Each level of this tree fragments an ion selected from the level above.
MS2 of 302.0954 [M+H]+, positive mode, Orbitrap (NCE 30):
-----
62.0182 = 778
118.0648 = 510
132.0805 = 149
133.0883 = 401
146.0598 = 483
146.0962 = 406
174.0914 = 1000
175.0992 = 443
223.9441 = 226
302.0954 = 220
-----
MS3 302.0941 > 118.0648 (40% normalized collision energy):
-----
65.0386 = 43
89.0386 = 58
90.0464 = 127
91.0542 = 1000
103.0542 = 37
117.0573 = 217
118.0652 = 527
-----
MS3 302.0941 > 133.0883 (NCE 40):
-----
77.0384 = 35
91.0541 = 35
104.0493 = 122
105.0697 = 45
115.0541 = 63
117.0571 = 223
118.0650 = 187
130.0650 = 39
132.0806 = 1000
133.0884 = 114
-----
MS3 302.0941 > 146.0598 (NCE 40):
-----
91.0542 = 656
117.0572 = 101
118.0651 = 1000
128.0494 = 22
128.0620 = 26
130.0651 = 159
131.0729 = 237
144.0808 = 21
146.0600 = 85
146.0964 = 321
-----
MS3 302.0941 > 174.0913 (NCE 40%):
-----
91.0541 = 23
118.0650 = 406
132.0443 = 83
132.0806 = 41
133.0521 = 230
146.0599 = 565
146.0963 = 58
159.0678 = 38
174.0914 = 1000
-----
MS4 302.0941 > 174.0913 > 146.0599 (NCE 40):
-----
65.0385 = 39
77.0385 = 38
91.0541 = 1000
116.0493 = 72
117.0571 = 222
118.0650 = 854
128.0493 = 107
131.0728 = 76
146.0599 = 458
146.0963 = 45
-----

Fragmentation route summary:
C17H17ClNO2+ -(C9H9ClO2)-> C8H8N+
C17H17ClNO2+ -(C8H6ClO2)-> C9H11N+
C17H17ClNO2+ -(C8H9ClO)-> C9H8NO+
C17H17ClNO2+ -(C6H5ClO)-> C11H12NO+ -(C2H4)-> C9H8NO+
Formula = C17H16ClNO2
Smiles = O=C(COc1ccccc1Cl)N1CCCc2ccccc21
Name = 1-[(2-chlorophenoxy)acetyl]-1,2,3,4-tetrahydroquinoline
